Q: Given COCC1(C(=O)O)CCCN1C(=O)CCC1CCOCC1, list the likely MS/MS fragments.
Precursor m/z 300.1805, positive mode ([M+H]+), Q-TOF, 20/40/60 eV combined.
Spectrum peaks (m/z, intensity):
dominant (above 30% of base peak) | 160.098; 114.092; 268.155
intermediate (5-30%) | 128.071; 82.065; 300.181; 95.086
